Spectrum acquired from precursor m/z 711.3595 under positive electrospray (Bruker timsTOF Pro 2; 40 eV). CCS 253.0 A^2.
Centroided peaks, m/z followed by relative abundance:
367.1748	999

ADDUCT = [2M+Na]+
FORMULA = C18H24N4O3
